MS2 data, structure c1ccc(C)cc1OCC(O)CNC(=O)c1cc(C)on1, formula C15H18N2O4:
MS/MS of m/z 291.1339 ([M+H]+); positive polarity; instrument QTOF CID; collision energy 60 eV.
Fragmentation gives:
77.0387 12 C6H5+
78.0462 2 C6H6+
79.0554 3 C6H7+
91.0546 56 C7H7+
93.0709 3 C7H9+
103.0550 8 C8H7+
104.0622 8 C8H8+
105.0700 5 C8H9+
110.0242 100 C5H4NO2+
115.0551 6 C9H7+
117.0704 10 C9H9+
119.0861 9 C9H11+
128.0630 5 C10H8+
131.0499 10 C9H7O+
132.0564 9 C9H8O+
CCS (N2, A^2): 171.5
